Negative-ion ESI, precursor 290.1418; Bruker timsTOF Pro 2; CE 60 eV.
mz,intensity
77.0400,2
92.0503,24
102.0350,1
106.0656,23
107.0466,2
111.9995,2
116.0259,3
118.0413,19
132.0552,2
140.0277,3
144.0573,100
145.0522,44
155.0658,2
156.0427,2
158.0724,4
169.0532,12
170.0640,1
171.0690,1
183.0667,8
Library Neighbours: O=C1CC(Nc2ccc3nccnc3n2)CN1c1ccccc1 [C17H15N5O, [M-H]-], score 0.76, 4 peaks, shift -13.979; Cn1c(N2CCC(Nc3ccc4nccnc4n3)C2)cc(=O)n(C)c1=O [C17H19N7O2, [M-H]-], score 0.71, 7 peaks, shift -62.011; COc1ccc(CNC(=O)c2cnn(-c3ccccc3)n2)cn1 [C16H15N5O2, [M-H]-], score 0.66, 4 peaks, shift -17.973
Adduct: [M-H]-
Formula: C17H17N5
Precursor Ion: C17H16N5-
Smiles: c1ccc(N2CCC(Nc3ccc4nccnc4n3)C2)cc1
